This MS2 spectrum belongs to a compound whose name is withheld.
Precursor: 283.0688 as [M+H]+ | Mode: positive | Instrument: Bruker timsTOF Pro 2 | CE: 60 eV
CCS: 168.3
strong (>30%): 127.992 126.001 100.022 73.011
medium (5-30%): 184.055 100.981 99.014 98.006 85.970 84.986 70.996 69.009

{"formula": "C11H14N4OS2", "smiles": "Cc1ncsc1C(=O)Nc1nnc(C(C)(C)C)s1"}
